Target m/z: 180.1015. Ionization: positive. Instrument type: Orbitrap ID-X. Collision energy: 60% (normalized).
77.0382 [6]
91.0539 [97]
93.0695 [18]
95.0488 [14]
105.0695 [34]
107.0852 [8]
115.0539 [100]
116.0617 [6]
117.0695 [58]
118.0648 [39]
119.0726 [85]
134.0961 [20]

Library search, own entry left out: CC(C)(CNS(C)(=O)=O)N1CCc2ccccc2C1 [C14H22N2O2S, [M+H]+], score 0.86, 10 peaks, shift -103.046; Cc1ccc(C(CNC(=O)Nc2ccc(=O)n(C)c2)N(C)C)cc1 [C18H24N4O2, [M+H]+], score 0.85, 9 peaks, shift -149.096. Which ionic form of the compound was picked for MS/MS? [M+H]+. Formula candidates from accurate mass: C10H13NO2 (-2.3 ppm), C5H14ClN5 (+2.5 ppm). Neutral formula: C10H13NO2. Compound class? Organic acids and derivatives > Carboxylic acids and derivatives. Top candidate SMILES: Cc1cccc(CC(N)C(=O)O)c1. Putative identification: 3-Methyl-L-phenylalanine.
